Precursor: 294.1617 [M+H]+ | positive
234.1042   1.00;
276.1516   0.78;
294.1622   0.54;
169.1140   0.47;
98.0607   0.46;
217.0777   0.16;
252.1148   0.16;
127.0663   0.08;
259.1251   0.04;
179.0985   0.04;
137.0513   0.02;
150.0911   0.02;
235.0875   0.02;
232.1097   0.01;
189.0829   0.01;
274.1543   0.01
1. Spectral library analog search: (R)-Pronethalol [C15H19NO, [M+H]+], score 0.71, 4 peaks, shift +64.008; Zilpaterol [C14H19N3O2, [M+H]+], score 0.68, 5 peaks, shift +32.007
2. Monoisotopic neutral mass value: 293.1540
3. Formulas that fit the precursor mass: C16H24NO2P (-0.1 ppm), C15H20FN3O2 (+1.6 ppm), C10H20F5N3O (+6.0 ppm), C8H17F2N9O (+6.9 ppm); 15 CHNOPSFCl formulas within 10 ppm
4. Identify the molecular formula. C15H20FN3O2
5. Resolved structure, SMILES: CC(C)Nc1cccc(F)c1NC(=O)C1CCCC(=O)N1
6. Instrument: Bruker timsTOF Pro 2
7. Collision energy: 20 eV
8. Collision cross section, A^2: 167.2
